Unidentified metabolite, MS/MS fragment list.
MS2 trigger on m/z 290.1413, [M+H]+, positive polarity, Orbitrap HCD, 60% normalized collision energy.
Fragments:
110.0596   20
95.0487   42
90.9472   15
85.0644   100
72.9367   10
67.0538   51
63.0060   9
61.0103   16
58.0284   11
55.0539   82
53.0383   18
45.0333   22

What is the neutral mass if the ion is [M+H]+? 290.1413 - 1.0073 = 289.1340 Da.
Formula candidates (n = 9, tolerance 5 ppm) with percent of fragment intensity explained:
C14H16FN5O +0.5 ppm, 87%
C14H24FNS2 +2.1 ppm, 42%
C13H23NO4S -2.6 ppm, 91%
C11H17F2N5O2 -3.5 ppm, 87%
C17H15N5 +4.4 ppm, 38%
Under C13H23NO4S, m/z 61.0103 reads as C2H5S+; under C14H16FN5O it has no valid formula.
Fragment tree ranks C13H23NO4S first (-2.6 ppm, RDBE 3).
Key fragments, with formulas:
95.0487 C6H7O+, loss of C7H17NO3S
85.0644 C5H9O+, loss of C8H15NO3S
67.0538 C5H7+, loss of C8H17NO4S
55.0539 C4H7+, loss of C9H17NO4S
45.0333 C2H5O+, loss of C11H19NO3S
Substructure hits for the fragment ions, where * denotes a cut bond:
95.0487 *C(=O)C1(*)CCCC1
85.0644 *C1CC(OC)C1
67.0538 *C1(*)CCCC1
Final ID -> COC1CC(N(C)C(=O)C2(S(C)(=O)=O)CCCC2)C1 | C13H23NO4S
